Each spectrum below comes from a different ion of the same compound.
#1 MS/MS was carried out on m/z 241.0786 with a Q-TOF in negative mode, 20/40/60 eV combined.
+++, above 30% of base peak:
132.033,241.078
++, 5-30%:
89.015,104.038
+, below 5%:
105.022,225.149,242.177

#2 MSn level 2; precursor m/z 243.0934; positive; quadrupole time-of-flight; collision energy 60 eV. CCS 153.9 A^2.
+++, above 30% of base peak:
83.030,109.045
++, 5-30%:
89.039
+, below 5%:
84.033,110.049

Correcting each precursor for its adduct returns 242.0859 from 241.0786 as [M-H]-, 242.0861 from 243.0934 as [M+H]+.
1. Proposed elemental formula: C14H11FN2O
2. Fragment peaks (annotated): from the [M-H]- precursor, 132.033 C7H4N2O-; 105.022 C6H3NO-; 104.038 C6H4N2-
3. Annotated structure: Cc1ccn(Cc2cccc(F)c2)c(=O)c1C#N
4. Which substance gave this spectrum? 1-[(3-fluorophenyl)methyl]-4-methyl-2-oxo-1,2-dihydropyridine-3-carbonitrile
